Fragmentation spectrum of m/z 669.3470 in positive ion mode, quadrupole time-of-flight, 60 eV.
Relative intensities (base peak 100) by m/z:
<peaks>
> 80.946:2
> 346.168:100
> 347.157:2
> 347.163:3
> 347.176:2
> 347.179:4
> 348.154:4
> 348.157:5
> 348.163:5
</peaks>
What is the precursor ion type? [2M+Na]+
State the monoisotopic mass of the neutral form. 323.1780
Assigned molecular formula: C15H25N5OS
